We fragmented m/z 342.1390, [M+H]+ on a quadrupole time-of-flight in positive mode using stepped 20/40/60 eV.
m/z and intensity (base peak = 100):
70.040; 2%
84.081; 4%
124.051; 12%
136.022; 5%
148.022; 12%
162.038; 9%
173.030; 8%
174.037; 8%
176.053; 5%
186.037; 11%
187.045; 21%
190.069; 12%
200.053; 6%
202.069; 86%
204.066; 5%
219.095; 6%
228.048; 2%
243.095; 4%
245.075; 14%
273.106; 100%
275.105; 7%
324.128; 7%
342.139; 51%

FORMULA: C17H19N5OS
SMILES: O=C(CCn1cncn1)N1CCCC(c2nc3ccccc3s2)C1
